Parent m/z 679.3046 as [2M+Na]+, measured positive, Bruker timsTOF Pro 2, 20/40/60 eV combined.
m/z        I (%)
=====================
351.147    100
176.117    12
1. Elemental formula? C14H24N4O3S
2. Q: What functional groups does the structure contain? sulfone, urea, pyrazole
3. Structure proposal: CCC(C)n1nc(NC(=O)NC2(C)CCS(=O)(=O)C2)cc1C
